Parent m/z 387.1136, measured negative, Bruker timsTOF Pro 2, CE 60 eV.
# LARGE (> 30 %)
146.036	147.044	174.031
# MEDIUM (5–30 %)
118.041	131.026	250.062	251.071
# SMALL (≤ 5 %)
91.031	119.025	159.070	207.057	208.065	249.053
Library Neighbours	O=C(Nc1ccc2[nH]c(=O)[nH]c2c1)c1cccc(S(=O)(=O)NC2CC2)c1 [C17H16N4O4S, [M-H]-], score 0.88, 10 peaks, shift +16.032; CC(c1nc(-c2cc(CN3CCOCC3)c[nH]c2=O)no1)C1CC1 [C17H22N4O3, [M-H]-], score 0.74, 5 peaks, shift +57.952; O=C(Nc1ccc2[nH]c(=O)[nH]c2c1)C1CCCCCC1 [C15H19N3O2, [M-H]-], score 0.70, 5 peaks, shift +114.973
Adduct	[M-H]-
Candidate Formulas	C18H20N4O4S (+0.9 ppm), C21H17ClN6 (+1.4 ppm), C12H20ClF3N6O3 (-7.4 ppm), C14H30ClN2O2PS2 (+8.7 ppm); 147 CHNOPSFCl formulas within 10 ppm
Formula	C18H20N4O4S
Fragments	250.062 C14H8N3O2-, 174.031 C8H4N3O2-, 146.036 C7H4N3O-
Smiles	CCN(CC)S(=O)(=O)c1cccc(C(=O)Nc2ccc3[nH]c(=O)[nH]c3c2)c1
